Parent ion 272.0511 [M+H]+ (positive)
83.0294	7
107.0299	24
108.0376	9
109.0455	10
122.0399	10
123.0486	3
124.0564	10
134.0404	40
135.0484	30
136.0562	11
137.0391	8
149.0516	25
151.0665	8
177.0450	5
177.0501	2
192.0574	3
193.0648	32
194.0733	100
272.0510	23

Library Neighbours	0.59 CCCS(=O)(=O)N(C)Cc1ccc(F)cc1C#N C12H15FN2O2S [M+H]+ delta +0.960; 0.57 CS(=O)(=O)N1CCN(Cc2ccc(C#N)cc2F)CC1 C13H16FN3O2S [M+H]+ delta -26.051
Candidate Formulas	C8H15FNO4PS (-1.9 ppm), C10H10FN3O3S (+4.2 ppm), C8H12F3N3S2 (+5.0 ppm), C7H14NO8P (-6.9 ppm), C13H9N3O2S (+8.4 ppm); 33 CHNOPSFCl formulas within 10 ppm
Formula	C10H10FN3O3S
Diagnostic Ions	109.0455 = fluorobenzyl
Rdbe	7
Smiles	Cc1ccc(F)cc1-c1nnc(NS(C)(=O)=O)o1
Instrument	Bruker timsTOF Pro 2
Collision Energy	20/40/60 eV combined
Ccs	159.2
